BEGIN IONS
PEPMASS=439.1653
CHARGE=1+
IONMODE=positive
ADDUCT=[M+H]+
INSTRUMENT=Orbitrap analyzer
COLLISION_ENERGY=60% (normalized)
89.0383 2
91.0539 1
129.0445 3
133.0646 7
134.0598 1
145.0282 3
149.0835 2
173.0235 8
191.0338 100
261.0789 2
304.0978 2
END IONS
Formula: C27H22N2O4
Smiles: COc1ccc(C(CNC(=O)c2cc3ccccc3oc2=O)c2c[nH]c3ccccc23)cc1
